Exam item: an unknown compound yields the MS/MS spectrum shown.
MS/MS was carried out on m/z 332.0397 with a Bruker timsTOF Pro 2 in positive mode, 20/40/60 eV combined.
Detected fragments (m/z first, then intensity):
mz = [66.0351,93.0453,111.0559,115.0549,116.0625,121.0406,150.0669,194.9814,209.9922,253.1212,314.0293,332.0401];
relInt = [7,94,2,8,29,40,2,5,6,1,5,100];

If [M+H]+ is correct, the neutral compound is 332.0397 - 1.0073 = 331.0324 Da.
The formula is C15H14BrN3O (+1.2 ppm, RDBE 10).
Assigned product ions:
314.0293 C15H13BrN3+, loss of water (H2O)
209.9922 C9H9BrN+, loss of C6H6N2O
194.9814 C9H8Br+, loss of C6H7N3O
121.0406 C6H5N2O+, loss of C9H10BrN
116.0625 C9H8+, loss of C6H7BrN3O
115.0549 C9H7+, loss of C6H8BrN3O
93.0453 C5H5N2+, loss of C10H10BrNO
66.0351 C4H4N+, loss of C11H11BrN2O
Annotated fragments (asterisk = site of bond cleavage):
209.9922 *N1CCc2cc(Br)ccc2C1
194.9814 *CCc1cc(Br)ccc1C*
121.0406 *C(=O)c1cnc(C)cn1
93.0453 *c1cnc(C)cn1
Our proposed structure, Cc1cnc(C(=O)N2CCc3cc(Br)ccc3C2)cn1, matches the formula C15H14BrN3O.
